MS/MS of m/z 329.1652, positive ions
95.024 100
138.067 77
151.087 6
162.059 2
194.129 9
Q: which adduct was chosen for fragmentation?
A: [M+H]+
Q: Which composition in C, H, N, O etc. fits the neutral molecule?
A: C14H24N4O3S
Q: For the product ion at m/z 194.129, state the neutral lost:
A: C4H9NO2S
Q: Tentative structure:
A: O=S1(=O)CCN(CCNC(=O)c2cnn(C(C)(C)C)c2)CC1
Q: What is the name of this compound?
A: 1-tert-butyl-N-[2-(1,1-dioxo-1lambda6-thiomorpholin-4-yl)ethyl]-1H-pyrazole-4-carboxamide
Q: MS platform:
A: Bruker timsTOF Pro 2
Q: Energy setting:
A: 40 eV
Q: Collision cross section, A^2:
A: 186.3
